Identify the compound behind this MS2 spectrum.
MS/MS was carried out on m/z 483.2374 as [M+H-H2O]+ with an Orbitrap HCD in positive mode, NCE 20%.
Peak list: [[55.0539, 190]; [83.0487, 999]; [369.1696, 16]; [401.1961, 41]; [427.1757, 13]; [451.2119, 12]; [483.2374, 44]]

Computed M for [M+H-H2O]+: 483.2374 + 17.0033 = 500.2407
Q: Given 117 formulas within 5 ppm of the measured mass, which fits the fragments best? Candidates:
C14H30F6N10O3 +0.1 ppm, 100%
C18H34F2N6O8 +0.1 ppm, 100%
C28H36O8 -0.7 ppm, 100%
Equal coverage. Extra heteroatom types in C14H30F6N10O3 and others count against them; C28H36O8 stands (-0.7 ppm, RDBE 11).
Given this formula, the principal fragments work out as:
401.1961 C23H29O6+, loss of C5H6O
83.0487 C5H7O+, loss of C23H28O6
55.0539 C4H7+, loss of C24H28O7
Cleavage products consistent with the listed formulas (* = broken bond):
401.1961 *c1c(OC)c(OC)cc2c1-c1c(cc(OC)c(OC)c1OC)CC(C)(O)C(C)C2
83.0487 *C(=O)C(C)=CC
55.0539 *C(C)=CC
Formula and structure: C28H36O8; CC=C(C)C(=O)Oc1c(OC)c(OC)cc2c1-c1c(cc(OC)c(OC)c1OC)CC(C)(O)C(C)C2
Which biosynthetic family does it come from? Shikimates and Phenylpropanoids / Lignans
